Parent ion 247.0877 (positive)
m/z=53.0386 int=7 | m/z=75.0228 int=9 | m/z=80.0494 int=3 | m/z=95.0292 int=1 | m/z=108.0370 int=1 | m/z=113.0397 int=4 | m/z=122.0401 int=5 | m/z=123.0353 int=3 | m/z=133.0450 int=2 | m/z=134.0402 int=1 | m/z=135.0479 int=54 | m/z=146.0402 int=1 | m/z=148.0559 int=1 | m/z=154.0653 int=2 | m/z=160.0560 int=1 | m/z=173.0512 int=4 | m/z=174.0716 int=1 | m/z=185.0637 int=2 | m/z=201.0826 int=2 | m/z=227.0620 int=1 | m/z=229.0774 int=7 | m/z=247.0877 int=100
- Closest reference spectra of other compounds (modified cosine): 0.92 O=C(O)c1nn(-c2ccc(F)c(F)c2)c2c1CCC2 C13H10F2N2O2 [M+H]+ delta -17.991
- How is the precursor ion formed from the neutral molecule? [M+H]+
- Proposed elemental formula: C13H11FN2O2
- Structure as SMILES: O=C(O)c1nn(-c2ccccc2F)c2c1CCC2
- Instrument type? Orbitrap ID-X, MSn scans merged into one pseudo-MS2
- CE: stepped or merged NCE 20/40/60
